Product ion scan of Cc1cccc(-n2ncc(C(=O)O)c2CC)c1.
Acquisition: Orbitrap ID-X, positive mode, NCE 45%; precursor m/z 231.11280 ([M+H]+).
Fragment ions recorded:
above 30% of base peak | 91.05416 [C7H7+]	117.05727	132.08072	146.09643	159.09157 [C10H11N2+]	172.09958 [C11H12N2+]	187.12298 [C12H15N2+]	231.11274 [C13H15N2O2+]
5-30% | 105.06980	109.06472	118.06506	130.06510	131.07292	157.07602 [C10H9N2+]	171.09173 [C11H11N2+]	185.07101 [C11H9N2O+]
